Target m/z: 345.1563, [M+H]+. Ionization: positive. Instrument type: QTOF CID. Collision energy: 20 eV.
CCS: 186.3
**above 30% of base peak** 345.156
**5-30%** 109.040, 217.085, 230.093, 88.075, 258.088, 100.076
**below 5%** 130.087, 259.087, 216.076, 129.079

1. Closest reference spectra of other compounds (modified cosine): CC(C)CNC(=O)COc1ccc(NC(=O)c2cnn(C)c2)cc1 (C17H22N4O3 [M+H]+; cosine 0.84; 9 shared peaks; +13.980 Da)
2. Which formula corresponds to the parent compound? C17H20N4O4
3. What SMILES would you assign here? Cn1cc(C(=O)Nc2ccc(OCC(=O)N3CCOCC3)cc2)cn1
4. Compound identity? 1-methyl-N-{4-[2-(morpholin-4-yl)-2-oxoethoxy]phenyl}-1H-pyrazole-4-carboxamide
